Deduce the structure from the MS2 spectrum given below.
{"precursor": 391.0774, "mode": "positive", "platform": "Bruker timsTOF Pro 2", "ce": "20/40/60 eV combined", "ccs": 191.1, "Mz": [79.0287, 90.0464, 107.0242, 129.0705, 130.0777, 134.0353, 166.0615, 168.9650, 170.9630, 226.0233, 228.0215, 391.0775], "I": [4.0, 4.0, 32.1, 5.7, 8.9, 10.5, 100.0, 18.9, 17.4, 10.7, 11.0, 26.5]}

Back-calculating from [M+H]+, 391.0774 - 1.0073 yields a neutral mass of 390.0701 Da.
Elemental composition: C17H19BrN4O2, +2.5 ppm, RDBE 10.
Reading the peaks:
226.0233 C10H13BrN+, loss of C7H7N3O2
168.9650 C7H6Br+, loss of C10H14N4O2
166.0615 C7H8N3O2+, loss of C10H12BrN
134.0353 C6H4N3O+, loss of C11H16BrNO
130.0777 C10H10+, loss of C7H10BrN4O2
129.0705 C10H9+, loss of C7H11BrN4O2
107.0242 C5H3N2O+, loss of C12H17BrN2O
Assign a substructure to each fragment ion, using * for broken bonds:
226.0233 *N1CC(Cc2ccccc2Br)C1
168.9650 *Cc1ccccc1Br
166.0615 *C(=O)Nc1cc(COC)ncn1
134.0353 *Cc1cc(NC(*)=O)ncn1
The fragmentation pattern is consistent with COCc1cc(NC(=O)N2CC(Cc3ccccc3Br)C2)ncn1, formula C17H19BrN4O2.
